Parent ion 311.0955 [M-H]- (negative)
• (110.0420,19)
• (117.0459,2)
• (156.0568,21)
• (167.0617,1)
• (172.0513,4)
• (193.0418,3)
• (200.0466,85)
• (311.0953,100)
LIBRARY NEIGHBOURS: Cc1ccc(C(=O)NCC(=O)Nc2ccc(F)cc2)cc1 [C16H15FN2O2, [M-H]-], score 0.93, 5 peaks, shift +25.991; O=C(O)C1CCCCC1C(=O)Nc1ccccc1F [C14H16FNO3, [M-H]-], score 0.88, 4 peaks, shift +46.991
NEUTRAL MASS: 312.1023
CANDIDATE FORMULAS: C16H13FN4O2 (+1.7 ppm), C13H17ClF4N2 (+3.6 ppm), C12H22Cl2N2O3 (+6.5 ppm), C19H20S2 (+6.8 ppm); 50 CHNOPSFCl formulas within 10 ppm
FORMULA: C16H13FN4O2
FRAGMENTS: 200.0466 C10H6N3O2-, 172.0513 C9H6N3O-, 156.0568 C9H6N3-, 110.0420 C6H5FN-
GROUPS: amide, benzene ring, pyrazole, aryl fluoride
SMILES: O=C(CNC(=O)c1ccc2[nH]ncc2c1)Nc1cccc(F)c1
INSTRUMENT: Bruker timsTOF Pro 2
COLLISION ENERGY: 20 eV
CCS: 176.9
